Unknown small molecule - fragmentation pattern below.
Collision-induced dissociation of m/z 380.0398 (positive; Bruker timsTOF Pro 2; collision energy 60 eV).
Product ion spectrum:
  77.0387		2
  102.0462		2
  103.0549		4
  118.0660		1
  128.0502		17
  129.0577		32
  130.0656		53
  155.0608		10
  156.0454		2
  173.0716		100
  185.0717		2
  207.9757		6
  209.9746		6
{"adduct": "[M+H]+", "formula": "C19H14BrN3O", "smiles": "O=C(NCc1cc2cc(Br)ccc2[nH]1)c1ccc2ncccc2c1"}
